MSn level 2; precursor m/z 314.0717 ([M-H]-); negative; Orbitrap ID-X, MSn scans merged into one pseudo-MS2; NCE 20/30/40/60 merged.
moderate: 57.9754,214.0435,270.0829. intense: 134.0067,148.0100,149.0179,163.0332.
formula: C14H13N5O2S
smiles: O=C(O)c1cn(C2CCN(c3nc4ccccc4s3)C2)nn1
